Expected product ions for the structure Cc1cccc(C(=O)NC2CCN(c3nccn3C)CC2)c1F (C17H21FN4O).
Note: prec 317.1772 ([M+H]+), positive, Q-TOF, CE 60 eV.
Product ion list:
69.046 (27), 81.046 (38), 82.053 (33), 83.030 (70), 83.061 (48), 96.057 (23), 108.057 (27), 109.046 (309), 110.072 (999), 134.072 (43), 136.087 (121), 137.041 (391)
